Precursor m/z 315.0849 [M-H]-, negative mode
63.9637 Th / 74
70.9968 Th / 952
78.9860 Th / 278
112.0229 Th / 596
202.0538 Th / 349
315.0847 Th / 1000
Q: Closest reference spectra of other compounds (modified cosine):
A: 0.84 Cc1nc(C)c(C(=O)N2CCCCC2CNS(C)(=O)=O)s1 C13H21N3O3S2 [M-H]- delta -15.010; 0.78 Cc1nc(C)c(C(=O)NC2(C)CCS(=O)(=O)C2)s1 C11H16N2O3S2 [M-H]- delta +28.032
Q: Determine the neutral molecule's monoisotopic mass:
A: 316.0915
Q: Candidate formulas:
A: C10H21O9P (-0.5 ppm), C13H20N2O3S2 (+2.0 ppm), C9H16F3N4O3P (+3.1 ppm), C11H17N4O5P (-4.7 ppm); 62 CHNOPSFCl formulas within 10 ppm
Q: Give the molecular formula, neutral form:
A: C13H20N2O3S2
Q: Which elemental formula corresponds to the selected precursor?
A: C13H19N2O3S2-
Q: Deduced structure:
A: Cc1nc(C)c(C(=O)NCC2(CS(C)(=O)=O)CCC2)s1
Q: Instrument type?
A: Bruker timsTOF Pro 2
Q: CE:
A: stepped 20/40/60 eV
Q: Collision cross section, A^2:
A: 173.6
